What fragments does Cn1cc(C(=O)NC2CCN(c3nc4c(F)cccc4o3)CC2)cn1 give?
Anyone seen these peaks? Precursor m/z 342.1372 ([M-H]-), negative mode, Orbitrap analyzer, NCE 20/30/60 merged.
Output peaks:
[342.137,100], [204.057,4], [178.098,14], [151.031,13], [150.023,4], [81.045,41], [41.998,3]
